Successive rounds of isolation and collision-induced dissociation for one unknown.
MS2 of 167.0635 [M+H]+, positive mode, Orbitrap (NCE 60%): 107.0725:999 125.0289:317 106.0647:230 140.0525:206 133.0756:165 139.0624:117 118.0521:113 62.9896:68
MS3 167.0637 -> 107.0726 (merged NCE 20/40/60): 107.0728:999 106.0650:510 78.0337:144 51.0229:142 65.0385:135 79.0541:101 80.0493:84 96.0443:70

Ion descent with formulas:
C8H11N2S+ -(CH2NS)-> C7H9N+
formula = C8H10N2S
name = ethionamide
smiles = CCc1cc(C(=N)S)ccn1
